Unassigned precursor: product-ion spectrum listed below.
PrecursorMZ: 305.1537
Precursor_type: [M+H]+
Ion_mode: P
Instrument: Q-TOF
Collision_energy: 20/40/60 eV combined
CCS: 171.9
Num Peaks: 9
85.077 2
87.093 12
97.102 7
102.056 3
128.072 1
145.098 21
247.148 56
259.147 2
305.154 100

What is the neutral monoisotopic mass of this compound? 304.1457
Formula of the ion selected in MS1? C13H25N2O4S+
Product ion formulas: 247.148 C11H23N2O2S+, 145.098 C6H13N2O2+, 102.056 C4H8NO2+, 97.102 C7H13+, 87.093 C4H11N2+
What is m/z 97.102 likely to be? C7H13+
Name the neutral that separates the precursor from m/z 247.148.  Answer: C2H2O2
Neutral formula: C13H24N2O4S
Ring/double-bond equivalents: 3
Functional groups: amide; alcohol; sulfonamide; piperazine
Please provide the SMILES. O=C(CO)N1CCN(S(=O)(=O)CC2CCCCC2)CC1
